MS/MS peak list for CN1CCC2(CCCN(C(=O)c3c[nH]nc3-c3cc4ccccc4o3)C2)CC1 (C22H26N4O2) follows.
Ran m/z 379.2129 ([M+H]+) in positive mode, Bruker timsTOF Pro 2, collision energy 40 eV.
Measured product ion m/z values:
HIGH (> 30 %): 211.051 379.214 | MID (5–30 %): 138.129 152.144 169.171 | LOW (≤ 5 %): 110.097 195.150
